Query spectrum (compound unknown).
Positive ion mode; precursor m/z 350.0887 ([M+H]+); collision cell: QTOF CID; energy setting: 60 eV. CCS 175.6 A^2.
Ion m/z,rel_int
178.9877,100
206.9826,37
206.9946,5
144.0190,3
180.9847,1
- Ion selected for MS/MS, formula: C14H16ClF3N3O2+
- How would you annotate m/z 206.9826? C8H3ClF3O+
- Formula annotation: C14H15ClF3N3O2
- Can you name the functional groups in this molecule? amide, urea, benzene ring, trifluoromethyl, aryl chloride
- Report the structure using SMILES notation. NC(=O)N1CCCN(C(=O)c2cc(Cl)cc(C(F)(F)F)c2)CC1
